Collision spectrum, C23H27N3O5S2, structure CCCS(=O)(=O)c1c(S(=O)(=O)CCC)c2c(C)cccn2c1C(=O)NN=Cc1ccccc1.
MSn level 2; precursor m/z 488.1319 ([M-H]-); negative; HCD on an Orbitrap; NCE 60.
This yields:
48.9748 0.12 HOS-
63.9617 0.74 O2S-
73.0288 0.09
91.0545 0.28
105.0007 0.21 C3H5O2S-
107.0163 0.19 C3H7O2S-
117.0451 0.09 C7H5N2-
119.0605 0.25 C7H7N2-
130.0651 0.57
172.1121 0.11
182.0595 0.11
194.0265 1.00
236.0734 0.14 C12H14NO2S-
246.0213 0.06
261.0440 0.11
